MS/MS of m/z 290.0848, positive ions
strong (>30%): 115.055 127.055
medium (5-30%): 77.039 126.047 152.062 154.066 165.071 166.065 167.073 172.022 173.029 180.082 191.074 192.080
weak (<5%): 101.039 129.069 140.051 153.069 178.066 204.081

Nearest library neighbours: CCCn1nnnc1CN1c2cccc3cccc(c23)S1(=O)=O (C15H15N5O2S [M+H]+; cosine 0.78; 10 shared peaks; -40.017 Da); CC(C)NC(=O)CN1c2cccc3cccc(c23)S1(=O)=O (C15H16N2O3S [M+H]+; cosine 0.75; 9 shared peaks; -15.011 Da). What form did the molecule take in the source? [M+H]+. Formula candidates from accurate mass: C15H15NO3S (+0.9 ppm), C11H14F2N3O2P (-5.7 ppm), C9H17F2NO5S (-7.0 ppm); 38 CHNOPSFCl formulas within 10 ppm. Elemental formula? C15H15NO3S. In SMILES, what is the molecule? O=S1(=O)c2cccc3cccc(c23)N1CC1CCCO1. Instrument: Bruker timsTOF Pro 2. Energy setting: 60 eV. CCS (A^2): 158.6.
